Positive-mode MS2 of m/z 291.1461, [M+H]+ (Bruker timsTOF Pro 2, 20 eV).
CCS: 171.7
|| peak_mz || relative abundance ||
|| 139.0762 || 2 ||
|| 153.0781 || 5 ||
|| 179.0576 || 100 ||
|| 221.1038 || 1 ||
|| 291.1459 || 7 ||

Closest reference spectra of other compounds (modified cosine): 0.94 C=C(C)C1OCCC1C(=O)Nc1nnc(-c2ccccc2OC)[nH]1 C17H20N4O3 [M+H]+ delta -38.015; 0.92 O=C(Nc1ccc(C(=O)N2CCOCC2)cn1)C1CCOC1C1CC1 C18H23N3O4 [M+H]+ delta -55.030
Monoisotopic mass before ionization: 290.1379
Possible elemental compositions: C13H23ClN2O3 (-3.1 ppm), C14H18N4O3 (+3.2 ppm), C14H26O2S2 (+4.8 ppm), C9H19ClN8O (+6.2 ppm), C13H22O7 (+7.8 ppm); 19 CHNOPSFCl formulas within 10 ppm
Molecular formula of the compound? C14H18N4O3
What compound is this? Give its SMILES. CNC(=O)c1ccc(NC(=O)C2CCOC2C2CC2)nn1
